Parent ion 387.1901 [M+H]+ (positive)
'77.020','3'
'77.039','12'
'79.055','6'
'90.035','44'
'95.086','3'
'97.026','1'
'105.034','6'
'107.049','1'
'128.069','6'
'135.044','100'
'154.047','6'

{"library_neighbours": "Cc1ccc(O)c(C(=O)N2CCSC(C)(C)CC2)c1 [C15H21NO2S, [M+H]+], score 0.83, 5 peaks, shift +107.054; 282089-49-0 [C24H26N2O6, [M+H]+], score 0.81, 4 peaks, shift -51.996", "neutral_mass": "386.1817", "formula": "C19H25F3N2O3", "fragments": "154.047 C5H7F3NO+, 135.044 C8H7O2+, 105.034 C7H5O+, 79.055 C6H7+, 77.039 C6H5+", "diagnostic_ions": "77.039 = phenyl", "groups": "urea, benzene ring, trifluoromethyl", "smiles": "CN(CCC(F)(F)F)C(=O)NCC1(c2ccc3c(c2)OCO3)CCCCC1", "name": "1-{[1-(1,3-dioxaindan-5-yl)cyclohexyl]methyl}-3-methyl-3-(3,3,3-trifluoropropyl)urea", "instrument": "Bruker timsTOF Pro 2", "collision_energy": "60 eV", "ccs": "182.8"}
